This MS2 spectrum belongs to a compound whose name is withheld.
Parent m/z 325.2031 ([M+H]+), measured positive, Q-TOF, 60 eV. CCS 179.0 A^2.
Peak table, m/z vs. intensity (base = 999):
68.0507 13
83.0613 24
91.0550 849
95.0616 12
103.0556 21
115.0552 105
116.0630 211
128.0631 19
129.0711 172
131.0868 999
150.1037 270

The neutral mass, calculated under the [M+H]+ assumption, is 325.2031 - 1.0073 = 324.1958 Da.
Mass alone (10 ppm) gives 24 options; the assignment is C19H24N4O, error +2.5 ppm, RDBE 10.
Product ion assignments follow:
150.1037 C8H12N3+, loss of C11H13NO
131.0868 C10H11+, loss of C9H14N4O
129.0711 C10H9+, loss of C9H16N4O
116.0630 C9H8+, loss of C10H17N4O
91.0550 C7H7+, loss of C12H18N4O; benzyl/tropylium
Bond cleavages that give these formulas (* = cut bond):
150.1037 *C1CCCn2nc(CC)nc21
131.0868 *C1CCCc2ccccc21
129.0711 *C1CCCc2ccccc21
116.0630 *CCCc1ccccc1*
Result: N-{2-ethyl-5H,6H,7H,8H-[1,2,4]triazolo[1,5-a]pyridin-8-yl}-1,2,3,4-tetrahydronaphthalene-1-carboxamide | C19H24N4O | CCc1nc2n(n1)CCCC2NC(=O)C1CCCc2ccccc21
